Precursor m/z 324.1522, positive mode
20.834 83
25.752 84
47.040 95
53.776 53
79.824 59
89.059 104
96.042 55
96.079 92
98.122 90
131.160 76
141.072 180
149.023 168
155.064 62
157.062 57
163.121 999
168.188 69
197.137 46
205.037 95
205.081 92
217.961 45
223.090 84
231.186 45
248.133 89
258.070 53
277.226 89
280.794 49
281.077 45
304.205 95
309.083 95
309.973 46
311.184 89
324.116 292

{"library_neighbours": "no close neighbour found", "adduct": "[M+H]+", "formula": "C16H19F2N3O2", "fragments": "96.079 C6H10N+", "name": "1-[1-(difluoromethyl)-1H-pyrazole-5-carbonyl]-2-(5-ethylfuran-2-yl)piperidine", "smiles": "CCc1ccc(C2CCCCN2C(=O)c2ccnn2C(F)F)o1", "instrument": "Bruker timsTOF Pro 2", "collision_energy": "stepped 20/40/60 eV", "ccs": "248.3"}
